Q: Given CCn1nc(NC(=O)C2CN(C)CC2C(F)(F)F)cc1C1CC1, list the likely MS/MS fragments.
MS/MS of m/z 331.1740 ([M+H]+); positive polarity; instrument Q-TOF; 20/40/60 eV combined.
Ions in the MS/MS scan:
+++ (over 30%): 331.176 [C15H22F3N4O+]
++ (5 to 30%): 152.069 [C6H9F3N+], 288.133 [C13H17F3N3O+], 164.119, 152.119, 180.064 [C7H9F3NO+], 136.088
+ (up to 5%): 137.022 [C5H4F3O+], 124.088, 178.099 [C9H12N3O+], 150.061, 242.091 [C11H11F3N3+]
